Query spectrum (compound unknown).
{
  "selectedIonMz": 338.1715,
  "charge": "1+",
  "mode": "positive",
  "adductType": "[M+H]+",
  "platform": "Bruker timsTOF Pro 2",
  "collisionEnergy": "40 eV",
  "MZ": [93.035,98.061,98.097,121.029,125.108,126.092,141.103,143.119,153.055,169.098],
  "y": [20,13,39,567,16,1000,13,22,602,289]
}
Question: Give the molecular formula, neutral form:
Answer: C16H23N3O5
Question: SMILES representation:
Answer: COC(=O)c1cc(CNC(=O)NC(C)CN2CCCC2=O)oc1C
Question: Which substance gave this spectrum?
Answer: methyl 2-methyl-5-[({[1-(2-oxopyrrolidin-1-yl)propan-2-yl]carbamoyl}amino)methyl]furan-3-carboxylate
